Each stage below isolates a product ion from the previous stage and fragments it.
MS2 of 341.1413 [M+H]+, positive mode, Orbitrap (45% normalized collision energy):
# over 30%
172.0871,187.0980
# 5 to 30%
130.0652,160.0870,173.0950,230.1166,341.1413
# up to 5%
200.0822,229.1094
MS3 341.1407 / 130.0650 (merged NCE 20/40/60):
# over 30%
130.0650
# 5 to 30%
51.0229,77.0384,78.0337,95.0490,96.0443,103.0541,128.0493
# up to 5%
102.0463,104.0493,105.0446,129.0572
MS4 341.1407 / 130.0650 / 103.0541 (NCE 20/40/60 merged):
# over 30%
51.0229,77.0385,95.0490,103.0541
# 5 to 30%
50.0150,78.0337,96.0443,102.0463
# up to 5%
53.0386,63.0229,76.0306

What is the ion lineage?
C18H18FN4O2+, minus C9H10FN3O2 gives C9H8N+, minus CHN gives C8H7+
1. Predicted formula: C18H17FN4O2
2. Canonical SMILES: Cn1nc(-c2ccccn2)cc1CNC(=O)COc1ccccc1F
